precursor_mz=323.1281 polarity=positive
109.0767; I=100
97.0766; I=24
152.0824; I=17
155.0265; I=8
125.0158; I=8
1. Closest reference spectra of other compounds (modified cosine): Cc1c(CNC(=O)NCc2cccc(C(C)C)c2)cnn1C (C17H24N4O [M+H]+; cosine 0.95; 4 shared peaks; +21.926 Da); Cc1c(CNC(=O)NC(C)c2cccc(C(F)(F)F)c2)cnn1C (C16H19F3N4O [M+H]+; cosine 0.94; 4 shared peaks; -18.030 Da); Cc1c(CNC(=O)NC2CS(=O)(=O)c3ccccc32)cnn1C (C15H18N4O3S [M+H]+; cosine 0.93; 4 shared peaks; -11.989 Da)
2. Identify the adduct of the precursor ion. [M+H]+
3. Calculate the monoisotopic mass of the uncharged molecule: 322.1197
4. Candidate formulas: C15H19ClN4O2 (+3.6 ppm), C12H22F4O3S (-5.4 ppm), C8H13F3N10O (-5.5 ppm), C18H17F3O2 (+8.6 ppm), C12H19FN2O7 (+9.9 ppm); 59 CHNOPSFCl formulas within 10 ppm
5. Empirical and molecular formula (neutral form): C15H19ClN4O2
6. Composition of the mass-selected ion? C15H20ClN4O2+
7. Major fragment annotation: 155.0265 C8H8ClO+; 152.0824 C7H10N3O+; 125.0158 C7H6Cl+; 109.0767 C6H9N2+; 97.0766 C5H9N2+
8. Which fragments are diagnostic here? 125.0158 = chlorobenzyl
9. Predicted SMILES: COc1cc(Cl)ccc1CNC(=O)NCc1cnn(C)c1C
10. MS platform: Bruker timsTOF Pro 2
11. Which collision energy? 40 eV
